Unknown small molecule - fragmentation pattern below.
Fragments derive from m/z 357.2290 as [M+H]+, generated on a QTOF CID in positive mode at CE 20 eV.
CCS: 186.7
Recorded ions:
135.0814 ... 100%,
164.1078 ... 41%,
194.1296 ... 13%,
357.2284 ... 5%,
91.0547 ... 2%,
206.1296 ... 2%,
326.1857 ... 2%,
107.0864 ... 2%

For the [M+H]+ case the neutral comes to 357.2290 - 1.0073 = 356.2217 Da.
Mass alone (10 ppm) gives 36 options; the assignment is C20H28N4O2, error +1.4 ppm, RDBE 9.
My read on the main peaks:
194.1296 C10H16N3O+, loss of C10H13NO
164.1078 C10H14NO+, loss of C10H15N3O
135.0814 C9H11O+, loss of C11H18N4O
Cleaved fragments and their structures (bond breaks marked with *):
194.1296 *C1CCC(=O)N(C)C1c1cnn(C)c1
164.1078 *CNCc1ccccc1OCC
135.0814 *Cc1ccccc1OCC
The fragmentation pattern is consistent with CCOc1ccccc1CNCC1CCC(=O)N(C)C1c1cnn(C)c1, formula C20H28N4O2.
